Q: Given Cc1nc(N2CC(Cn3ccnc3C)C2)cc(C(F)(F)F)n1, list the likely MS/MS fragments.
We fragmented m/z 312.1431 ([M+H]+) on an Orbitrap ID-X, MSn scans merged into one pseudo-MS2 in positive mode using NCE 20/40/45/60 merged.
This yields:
strong (>30%): 68.9945 [CF3+] 123.0914 [C7H11N2+] 161.0320 [C6H4F3N2+] 230.0899 [C10H11F3N3+] 312.1428 [C14H17F3N5+]
medium (5-30%): 41.0386 [C3H5+] 42.0338 [C2H4N+] 53.0385 [C4H5+] 55.0541 [C4H7+] 66.0337 [C4H4N+] 67.0415 [C4H5N+] 70.0086 75.0040 80.0493 [C5H6N+] 82.0649 95.0602 [C5H7N2+] 120.0055 122.0597 135.0915 [C8H11N2+] 190.0586 [C7H7F3N3+]
